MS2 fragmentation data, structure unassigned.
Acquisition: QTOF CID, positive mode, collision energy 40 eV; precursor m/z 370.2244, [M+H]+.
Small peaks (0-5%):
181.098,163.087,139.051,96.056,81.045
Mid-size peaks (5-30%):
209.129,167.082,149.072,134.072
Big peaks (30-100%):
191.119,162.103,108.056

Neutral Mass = 369.2165
Precursor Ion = C20H28N5O2+
Fragments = 209.129 C11H17N2O2+; 191.119 C11H15N2O+; 162.103 C9H12N3+; 134.072 C7H8N3+; 108.056 C5H6N3+
Formula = C20H27N5O2
Rdbe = 10
Groups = ester; pyridine; piperidine
Smiles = CCCN(CC)c1ccc(C(=O)OC2CCN(c3cccnn3)CC2)cn1
